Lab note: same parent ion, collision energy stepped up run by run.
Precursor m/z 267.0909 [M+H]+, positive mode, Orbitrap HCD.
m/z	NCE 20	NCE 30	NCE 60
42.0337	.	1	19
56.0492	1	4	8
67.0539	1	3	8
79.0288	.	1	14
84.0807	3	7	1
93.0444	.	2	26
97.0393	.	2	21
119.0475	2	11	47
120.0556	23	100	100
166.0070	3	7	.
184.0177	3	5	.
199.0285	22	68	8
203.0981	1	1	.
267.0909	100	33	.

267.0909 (C11H15N4O2S+) dominates at low energy and 120.0556 (C6H6N3+) at high energy.
Question: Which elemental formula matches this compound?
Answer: C11H14N4O2S
Question: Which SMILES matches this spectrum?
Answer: CCC1CC1NS(=O)(=O)c1cnc2cccnn12
